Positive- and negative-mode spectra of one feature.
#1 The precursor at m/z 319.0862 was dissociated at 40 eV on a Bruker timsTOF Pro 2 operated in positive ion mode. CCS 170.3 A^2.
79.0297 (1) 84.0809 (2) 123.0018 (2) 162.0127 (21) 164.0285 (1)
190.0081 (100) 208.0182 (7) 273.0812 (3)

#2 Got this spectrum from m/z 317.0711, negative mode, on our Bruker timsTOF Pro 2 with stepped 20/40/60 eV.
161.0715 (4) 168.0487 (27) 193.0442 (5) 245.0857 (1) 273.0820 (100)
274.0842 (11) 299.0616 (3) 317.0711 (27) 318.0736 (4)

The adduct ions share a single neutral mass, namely 318.0789 from 319.0862 as [M+H]+; 318.0784 from 317.0711 as [M-H]-.
{"formula": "C14H14N4O3S", "fragments": "from the [M+H]+ precursor, 190.0081 C8H4N3OS+, 162.0127 C7H4N3S+", "smiles": "O=C(O)C1CCCCN1C(=O)c1csc(-c2ncccn2)n1"}
